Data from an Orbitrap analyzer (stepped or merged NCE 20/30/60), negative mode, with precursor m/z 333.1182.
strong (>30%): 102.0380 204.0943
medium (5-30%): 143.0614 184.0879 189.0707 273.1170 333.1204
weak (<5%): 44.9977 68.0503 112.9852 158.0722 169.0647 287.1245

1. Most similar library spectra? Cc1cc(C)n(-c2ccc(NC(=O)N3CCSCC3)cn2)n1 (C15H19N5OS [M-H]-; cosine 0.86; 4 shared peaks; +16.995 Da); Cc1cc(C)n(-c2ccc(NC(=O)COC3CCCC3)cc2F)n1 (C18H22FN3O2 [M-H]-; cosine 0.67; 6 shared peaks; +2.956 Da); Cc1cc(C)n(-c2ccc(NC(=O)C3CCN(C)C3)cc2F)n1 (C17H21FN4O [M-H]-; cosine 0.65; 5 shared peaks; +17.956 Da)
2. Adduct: [M-H]-
3. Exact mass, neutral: 334.1264
4. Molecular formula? C16H19FN4OS
5. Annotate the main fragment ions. 204.0943 C11H11FN3-, 184.0879 C11H10N3-, 102.0380 C4H8NS-
6. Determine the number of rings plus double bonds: 9
7. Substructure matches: urea, thioether, benzene ring, pyrazole, aryl fluoride
8. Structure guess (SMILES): C(=O)(Nc1ccc(-n2nc(C)cc2C)c(F)c1)N1CCSCC1
